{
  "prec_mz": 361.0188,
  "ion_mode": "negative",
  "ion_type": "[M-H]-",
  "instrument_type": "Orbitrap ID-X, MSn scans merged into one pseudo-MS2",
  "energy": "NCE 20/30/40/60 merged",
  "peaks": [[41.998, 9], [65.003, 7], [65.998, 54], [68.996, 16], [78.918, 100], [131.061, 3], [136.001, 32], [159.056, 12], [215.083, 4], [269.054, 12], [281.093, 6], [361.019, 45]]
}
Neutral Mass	362.0266
Precursor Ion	C16H14BrN2O3-
Fragments	281.093 C16H13N2O3-, 215.083 C12H11N2O2-, 159.056 C9H7N2O-, 78.918 Br-, 65.003 C4HO-, 41.998 CNO-
Neutral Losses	BrH (hydrogen bromide) to 281.093
Diagnostic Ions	78.918 = bromide; 41.998 = cyanate
Formula	C16H15BrN2O3
Rdbe	10
Groups	amide, lactam, benzene ring, furan, aryl bromide
Smiles	O=C(Nc1cccc(N2CCCCC2=O)c1)c1ccc(Br)o1
